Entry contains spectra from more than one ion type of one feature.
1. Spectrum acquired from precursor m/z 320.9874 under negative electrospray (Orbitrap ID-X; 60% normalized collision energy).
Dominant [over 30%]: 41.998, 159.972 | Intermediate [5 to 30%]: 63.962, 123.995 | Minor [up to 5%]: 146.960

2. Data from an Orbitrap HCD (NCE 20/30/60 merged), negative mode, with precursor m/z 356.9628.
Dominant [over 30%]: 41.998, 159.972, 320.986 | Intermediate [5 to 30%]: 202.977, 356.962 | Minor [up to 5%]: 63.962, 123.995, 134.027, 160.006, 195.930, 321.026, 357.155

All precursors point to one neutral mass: 321.9947 from 320.9874 as [M-H]-; 321.9934 from 356.9628 as [M+Cl]-.
Which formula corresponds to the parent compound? C11H12Cl2N2O3S
Annotated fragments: from the [M+Cl]- precursor, 320.986 C11H11Cl2N2O3S-, 202.977 C7H5Cl2N2O-, 160.006 C5H6NO3S-, 159.972 C6H4Cl2N-, 41.998 CNO-
Candidate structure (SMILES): O=C(Nc1ccc(Cl)c(Cl)c1)NC1CCS(=O)(=O)C1
